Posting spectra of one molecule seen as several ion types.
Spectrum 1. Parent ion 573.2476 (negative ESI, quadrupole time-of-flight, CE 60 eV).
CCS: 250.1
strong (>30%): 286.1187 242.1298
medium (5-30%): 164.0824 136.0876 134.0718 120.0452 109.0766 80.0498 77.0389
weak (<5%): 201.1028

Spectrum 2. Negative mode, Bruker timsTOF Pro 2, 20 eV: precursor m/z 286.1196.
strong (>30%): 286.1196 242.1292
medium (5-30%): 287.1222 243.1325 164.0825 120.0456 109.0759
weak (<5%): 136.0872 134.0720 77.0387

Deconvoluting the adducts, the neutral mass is 287.1274 from 573.2476 as [2M-H]-; 287.1269 from 286.1196 as [M-H]-.
Formula: C15H17N3O3
Fragments: from the [2M-H]- precursor, 286.1187 C15H16N3O3-; 242.1298 C14H16N3O-; 164.0824 C8H10N3O-; 134.0718 C7H8N3-; 120.0452 C7H6NO-
Smiles: C(CNC(=O)c1cccc(C(=O)O)c1)Cc1cnn(C)c1
